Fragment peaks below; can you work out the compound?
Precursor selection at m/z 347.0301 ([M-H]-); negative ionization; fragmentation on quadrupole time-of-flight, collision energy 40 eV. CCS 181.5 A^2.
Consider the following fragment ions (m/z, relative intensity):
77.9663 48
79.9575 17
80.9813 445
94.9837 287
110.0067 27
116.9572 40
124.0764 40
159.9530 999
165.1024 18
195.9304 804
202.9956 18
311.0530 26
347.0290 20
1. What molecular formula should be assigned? C13H17ClN2O3S2
2. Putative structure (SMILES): O=C(NCCNS(=O)(=O)c1ccc(Cl)s1)C1CC1C1CC1
